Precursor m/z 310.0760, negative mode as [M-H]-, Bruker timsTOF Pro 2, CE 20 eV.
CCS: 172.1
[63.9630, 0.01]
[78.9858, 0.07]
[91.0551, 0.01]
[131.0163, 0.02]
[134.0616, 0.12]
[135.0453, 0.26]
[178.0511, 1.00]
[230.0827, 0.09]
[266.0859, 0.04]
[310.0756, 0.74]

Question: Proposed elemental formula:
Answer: C14H17NO5S
Question: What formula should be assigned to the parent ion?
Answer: C14H16NO5S-
Question: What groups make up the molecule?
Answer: carboxylic acid, amide, sulfone, benzene ring
Question: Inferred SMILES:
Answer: C(=O)(Cc1cccc(C(=O)O)c1)NC1(C)CCS(=O)(=O)C1
Question: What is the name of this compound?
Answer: 3-{[(3-methyl-1,1-dioxo-1lambda6-thiolan-3-yl)carbamoyl]methyl}benzoic acid
